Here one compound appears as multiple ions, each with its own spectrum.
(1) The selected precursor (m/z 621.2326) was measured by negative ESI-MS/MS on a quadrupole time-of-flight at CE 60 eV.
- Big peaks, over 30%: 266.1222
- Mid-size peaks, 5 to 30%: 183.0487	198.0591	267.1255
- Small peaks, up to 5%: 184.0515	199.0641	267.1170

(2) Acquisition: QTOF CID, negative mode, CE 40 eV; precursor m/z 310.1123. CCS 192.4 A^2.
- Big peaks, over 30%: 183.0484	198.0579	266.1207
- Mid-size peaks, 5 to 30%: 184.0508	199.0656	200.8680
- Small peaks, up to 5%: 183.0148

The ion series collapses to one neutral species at 311.1199 from 621.2326 as [2M-H]-, 311.1196 from 310.1123 as [M-H]-.
1. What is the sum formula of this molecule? C15H21NO4S
2. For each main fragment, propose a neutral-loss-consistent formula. from the [M-H]- precursor, 266.1207 C14H20NO2S-, 199.0656 C9H13NO2S-, 198.0579 C9H12NO2S-, 183.0484 C9H11O2S-
3. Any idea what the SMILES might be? CC(C)c1ccc(S(=O)(=O)N2CCCC2CC(=O)O)cc1
4. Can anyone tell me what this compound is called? 2-{1-[4-(propan-2-yl)benzenesulfonyl]pyrrolidin-2-yl}acetic acid
